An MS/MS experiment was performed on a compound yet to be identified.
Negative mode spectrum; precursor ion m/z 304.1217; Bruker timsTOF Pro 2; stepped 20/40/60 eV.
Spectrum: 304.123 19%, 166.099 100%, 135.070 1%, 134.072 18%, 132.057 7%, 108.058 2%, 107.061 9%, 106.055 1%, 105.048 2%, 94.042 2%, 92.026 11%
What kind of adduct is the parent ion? [M-H]-. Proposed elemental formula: C16H20ClN3O. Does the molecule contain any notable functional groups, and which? methoxy, tertiary amine, benzene ring, pyrrolidine, imidazole, aryl chloride. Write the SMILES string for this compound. c1cc(Cl)cc(CCN2CC(OC)CC2c2ncc[nH]2)c1.
